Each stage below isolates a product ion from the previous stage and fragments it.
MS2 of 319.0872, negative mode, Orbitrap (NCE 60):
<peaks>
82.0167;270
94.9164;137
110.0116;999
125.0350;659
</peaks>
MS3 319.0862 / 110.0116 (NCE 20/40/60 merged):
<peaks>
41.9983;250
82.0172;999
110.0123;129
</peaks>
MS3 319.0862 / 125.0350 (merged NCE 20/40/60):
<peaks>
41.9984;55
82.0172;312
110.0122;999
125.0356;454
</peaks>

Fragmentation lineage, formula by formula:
C14H15N4O3S-, minus C10H13N2OS gives C4H2N2O2-
C14H15N4O3S-, minus C9H10N2OS gives C5H5N2O2-
1. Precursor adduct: [M-H]-
2. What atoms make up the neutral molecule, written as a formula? C14H16N4O3S
3. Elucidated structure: COc1nccnc1OC1CCN(C(=O)Nc2cccs2)C1
